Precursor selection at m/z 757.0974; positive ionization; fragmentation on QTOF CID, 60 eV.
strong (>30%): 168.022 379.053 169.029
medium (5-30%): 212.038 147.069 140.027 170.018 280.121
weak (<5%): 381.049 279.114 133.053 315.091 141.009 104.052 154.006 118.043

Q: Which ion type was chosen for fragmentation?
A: [2M+H]+
Q: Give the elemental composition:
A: C17H15ClN2O4S
Q: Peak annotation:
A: 212.038 C9H10NO3S+, 168.022 C8H7ClNO+, 140.027 C7H7ClN+
Q: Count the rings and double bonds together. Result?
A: 11
Q: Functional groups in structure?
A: lactam, aniline nitrogen, sulfonamide, benzene ring, aryl chloride
Q: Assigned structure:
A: O=C1NCCc2ccc(S(=O)(=O)N3CCOc4ccc(Cl)cc43)cc21
